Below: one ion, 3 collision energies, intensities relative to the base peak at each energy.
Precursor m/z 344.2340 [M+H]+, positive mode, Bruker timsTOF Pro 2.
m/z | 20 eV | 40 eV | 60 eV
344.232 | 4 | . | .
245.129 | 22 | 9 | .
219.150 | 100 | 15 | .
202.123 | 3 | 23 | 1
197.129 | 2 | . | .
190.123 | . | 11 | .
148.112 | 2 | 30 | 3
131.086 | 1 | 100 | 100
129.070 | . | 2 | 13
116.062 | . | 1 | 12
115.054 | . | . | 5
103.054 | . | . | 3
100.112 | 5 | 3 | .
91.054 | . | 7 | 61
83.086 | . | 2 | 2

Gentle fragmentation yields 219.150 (C13H19N2O+) as the main ion, while stronger fragmentation makes 131.086 (C10H11+) the main ion.
{"fragments": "245.129 C14H17N2O2+; 219.150 C13H19N2O+; 202.123 C13H16NO+; 190.123 C12H16NO+; 148.112 C10H14N+; 131.086 C10H11+; 129.070 C10H9+; 116.062 C9H8+", "formula": "C20H29N3O2", "smiles": "O=C(NCCC(=O)N1CCCC1c1ccccc1)NC1CCCCC1"}
